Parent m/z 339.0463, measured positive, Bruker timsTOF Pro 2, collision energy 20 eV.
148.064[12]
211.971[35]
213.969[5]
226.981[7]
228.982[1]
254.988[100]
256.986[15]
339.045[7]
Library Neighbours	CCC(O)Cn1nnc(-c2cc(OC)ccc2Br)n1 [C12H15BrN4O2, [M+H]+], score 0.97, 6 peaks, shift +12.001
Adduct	[M+H]+
Formula	C13H15BrN4O2
Precursor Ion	C13H16BrN4O2+
Fragments	254.988 C8H8BrN4O+
Name	1-{[5-(2-bromo-5-methoxyphenyl)-2H-1,2,3,4-tetrazol-2-yl]methyl}cyclobutan-1-ol
Smiles	c1cc(Br)c(-c2nnn(CC3(O)CCC3)n2)cc1OC
